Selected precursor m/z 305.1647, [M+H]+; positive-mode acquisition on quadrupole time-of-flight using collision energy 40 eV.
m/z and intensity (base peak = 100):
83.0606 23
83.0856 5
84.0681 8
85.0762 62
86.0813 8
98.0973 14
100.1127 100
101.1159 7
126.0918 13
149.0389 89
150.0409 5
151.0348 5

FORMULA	C12H24N4O3S
SMILES	CNC(=O)N1CCN(S(=O)(=O)N2CCC(C)CC2)CC1
NAME	N-methyl-4-[(4-methylpiperidin-1-yl)sulfonyl]piperazine-1-carboxamide
